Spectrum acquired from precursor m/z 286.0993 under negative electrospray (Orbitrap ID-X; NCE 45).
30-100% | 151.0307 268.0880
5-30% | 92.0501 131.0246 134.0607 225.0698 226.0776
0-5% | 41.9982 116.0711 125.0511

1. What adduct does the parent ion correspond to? [M-H]-
2. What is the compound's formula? C15H14FN3O2
3. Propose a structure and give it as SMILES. CC(=O)Nc1ccc(C(=O)Nc2ccc(F)cc2N)cc1
